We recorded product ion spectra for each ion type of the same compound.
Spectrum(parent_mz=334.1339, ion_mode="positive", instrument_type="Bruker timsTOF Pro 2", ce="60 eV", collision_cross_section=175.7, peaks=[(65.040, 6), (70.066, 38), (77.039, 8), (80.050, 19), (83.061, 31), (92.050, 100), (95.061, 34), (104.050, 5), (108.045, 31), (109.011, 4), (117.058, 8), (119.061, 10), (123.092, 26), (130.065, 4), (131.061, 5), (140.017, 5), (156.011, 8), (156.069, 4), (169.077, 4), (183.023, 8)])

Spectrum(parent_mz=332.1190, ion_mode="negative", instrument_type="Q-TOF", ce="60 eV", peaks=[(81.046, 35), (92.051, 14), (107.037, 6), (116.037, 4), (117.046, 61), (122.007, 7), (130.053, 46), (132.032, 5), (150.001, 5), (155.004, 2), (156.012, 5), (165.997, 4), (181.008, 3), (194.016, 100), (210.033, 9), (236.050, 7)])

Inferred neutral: 333.1266 from 334.1339 as [M+H]+; 333.1263 from 332.1190 as [M-H]-
1. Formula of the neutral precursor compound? C15H19N5O2S
2. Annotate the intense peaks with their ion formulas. from the [M-H]- precursor, 210.033 C8H8N3O2S-; 130.053 C8H6N2-; 117.046 C7H5N2-; 92.051 C6H6N-; 81.046 C4H5N2-
3. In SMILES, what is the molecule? Cc1cnn(CC(C)NCC2=Nc3ccccc3S(=O)(=O)N2)c1
